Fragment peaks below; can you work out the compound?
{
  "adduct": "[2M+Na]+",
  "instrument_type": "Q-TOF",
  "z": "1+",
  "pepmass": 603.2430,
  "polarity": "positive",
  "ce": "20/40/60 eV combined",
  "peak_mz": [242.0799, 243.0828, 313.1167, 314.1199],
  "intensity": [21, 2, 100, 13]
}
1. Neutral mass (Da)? 290.1267
2. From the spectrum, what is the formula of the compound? C15H18N2O4
3. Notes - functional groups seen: carboxylic acid; amide; lactam; benzene ring
4. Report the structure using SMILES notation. CC(NC(=O)Cc1ccc(N2CCCC2=O)cc1)C(=O)O
